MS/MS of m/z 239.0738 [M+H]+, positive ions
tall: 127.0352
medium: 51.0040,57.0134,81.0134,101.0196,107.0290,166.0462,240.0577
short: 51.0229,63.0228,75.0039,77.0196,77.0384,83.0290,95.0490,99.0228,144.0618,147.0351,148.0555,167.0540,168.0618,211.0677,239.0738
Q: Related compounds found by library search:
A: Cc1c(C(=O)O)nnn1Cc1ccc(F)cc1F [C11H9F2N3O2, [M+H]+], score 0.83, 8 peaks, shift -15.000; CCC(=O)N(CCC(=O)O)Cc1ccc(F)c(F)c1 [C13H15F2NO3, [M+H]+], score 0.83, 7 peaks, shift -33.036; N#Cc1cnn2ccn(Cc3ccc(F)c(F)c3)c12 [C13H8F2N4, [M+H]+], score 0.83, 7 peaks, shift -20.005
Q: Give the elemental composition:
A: C10H8F2N4O
Q: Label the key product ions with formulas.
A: 127.0352 C7H5F2+; 107.0290 C7H4F+
Q: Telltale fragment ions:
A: 77.0384 = phenyl
Q: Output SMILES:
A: NC(=O)c1cn(Cc2c(F)cccc2F)nn1
Q: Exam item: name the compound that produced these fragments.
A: Rufinamide
Q: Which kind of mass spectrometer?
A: Orbitrap ID-X, MSn scans merged into one pseudo-MS2
Q: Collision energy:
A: NCE 15/20/40/60 merged
